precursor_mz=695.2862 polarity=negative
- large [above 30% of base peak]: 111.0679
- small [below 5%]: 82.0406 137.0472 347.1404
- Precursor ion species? [2M-H]-
- Neutral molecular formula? C16H21ClN6O
- Give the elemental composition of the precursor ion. C32H41Cl2N12O2-
- Main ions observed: 111.0679 C4H7N4-
- What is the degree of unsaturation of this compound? 9
- What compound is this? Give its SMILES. Cc1n[nH]c(CNC(=O)NCC2CCN(c3ccccc3Cl)C2)n1
- Instrument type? Bruker timsTOF Pro 2
- Which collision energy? 60 eV
- CCS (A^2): 247.1
